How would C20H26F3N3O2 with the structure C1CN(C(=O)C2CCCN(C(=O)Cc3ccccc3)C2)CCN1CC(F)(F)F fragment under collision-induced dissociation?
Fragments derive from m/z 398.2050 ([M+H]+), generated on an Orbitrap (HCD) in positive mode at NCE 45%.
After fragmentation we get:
[
84.0808 : 64 C5H10N+
91.0543 : 13 C7H7+
112.0757 : 100 C6H10NO+
169.0950 : 21 C6H12F3N2+
181.0950 : 3 C7H12F3N2+
202.1229 : 12 C13H16NO+
230.1179 : 3 C14H16NO2+
251.1371 : 2 C11H18F3N2O+
280.1637 : 14 C12H21F3N3O+
]
